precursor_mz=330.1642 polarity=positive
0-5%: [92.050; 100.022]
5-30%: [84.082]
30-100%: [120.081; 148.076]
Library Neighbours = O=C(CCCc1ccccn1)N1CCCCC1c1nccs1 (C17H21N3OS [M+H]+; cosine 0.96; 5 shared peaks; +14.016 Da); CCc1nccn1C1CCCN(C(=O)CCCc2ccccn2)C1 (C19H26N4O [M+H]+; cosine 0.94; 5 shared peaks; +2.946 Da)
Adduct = [M+H]+
Formula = C18H23N3OS
Diagnostic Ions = 84.082 = tetrahydropyridinium (piperidine type)
Name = 1-[2-(4-methyl-1,3-thiazol-2-yl)piperidin-1-yl]-4-(pyridin-2-yl)butan-1-one
Smiles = Cc1csc(C2CCCCN2C(=O)CCCc2ccccn2)n1
Instrument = Bruker timsTOF Pro 2
Collision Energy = 40 eV
Ccs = 178.1
